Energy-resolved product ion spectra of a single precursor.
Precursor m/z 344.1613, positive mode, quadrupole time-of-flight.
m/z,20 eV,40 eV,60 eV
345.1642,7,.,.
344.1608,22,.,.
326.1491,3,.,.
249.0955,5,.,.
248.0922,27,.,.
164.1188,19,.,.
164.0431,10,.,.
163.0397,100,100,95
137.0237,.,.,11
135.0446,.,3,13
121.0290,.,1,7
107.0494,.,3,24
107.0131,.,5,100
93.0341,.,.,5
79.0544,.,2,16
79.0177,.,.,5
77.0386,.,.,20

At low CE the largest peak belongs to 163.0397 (C9H7O3+); by high CE, 107.0131 (C6H3O2+) is largest.
ADDUCT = [M+H]+
FRAGMENTS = 248.0922 C13H14NO4+, 164.1188 C9H14N3+, 163.0397 C9H7O3+, 137.0237 C7H5O3+, 135.0446 C8H7O2+, 107.0494 C7H7O+, 107.0131 C6H3O2+, 79.0544 C6H7+
FORMULA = C18H21N3O4
SMILES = Cc1nn(C)cc1C1OCCC1NC(=O)c1cccc2c1OCCO2
